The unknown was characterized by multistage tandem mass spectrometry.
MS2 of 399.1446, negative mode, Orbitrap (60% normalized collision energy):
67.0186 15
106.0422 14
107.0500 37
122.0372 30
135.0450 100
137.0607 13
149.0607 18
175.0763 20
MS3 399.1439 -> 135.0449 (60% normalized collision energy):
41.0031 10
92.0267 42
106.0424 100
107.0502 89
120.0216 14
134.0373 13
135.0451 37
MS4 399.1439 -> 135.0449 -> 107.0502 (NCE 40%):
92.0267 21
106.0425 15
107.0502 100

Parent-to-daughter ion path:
C22H23O7- -(C14H16O5)-> C8H7O2- -(CO)-> C7H7O-
- Adduct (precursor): [M-H]-
- Molecular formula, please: C22H24O7
- Chemical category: Organoheterocyclic compounds > Azaphilones
- Report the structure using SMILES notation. C1(O)CC2=C(COC(C=CC)=C2)C(=O)C1(C)OC(=O)c1c(C)cc(O)cc1OC
- Putative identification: Kasanosin C
